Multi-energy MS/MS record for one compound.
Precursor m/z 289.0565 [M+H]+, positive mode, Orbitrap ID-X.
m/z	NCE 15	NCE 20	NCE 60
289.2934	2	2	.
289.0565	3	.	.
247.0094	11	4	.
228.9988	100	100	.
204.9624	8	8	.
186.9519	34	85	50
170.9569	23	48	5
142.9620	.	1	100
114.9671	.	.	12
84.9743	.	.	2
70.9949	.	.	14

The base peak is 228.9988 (C9H9O3S2+) when the collision energy is low and 142.9620 (C5H3OS2+) when it is high.
Question: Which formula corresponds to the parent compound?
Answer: C12H16O4S2
Question: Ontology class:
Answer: Carboxylic acids and derivatives / Dicarboxylic acids and derivatives
Question: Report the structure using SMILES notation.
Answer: CC(C)OC(=O)C(C(=O)OC(C)C)=C1SC=CS1
Question: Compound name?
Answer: malotilate
